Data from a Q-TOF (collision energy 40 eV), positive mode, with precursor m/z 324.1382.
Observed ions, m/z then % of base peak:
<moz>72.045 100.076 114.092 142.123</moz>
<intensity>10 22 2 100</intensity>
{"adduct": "[M+H]+", "formula": "C15H21N3O3S", "smiles": "C(CCC(=O)N(CC)CC)NS(=O)(=O)c1ccccc1C#N", "name": "4-(2-cyanobenzenesulfonamido)-N,N-diethylbutanamide"}
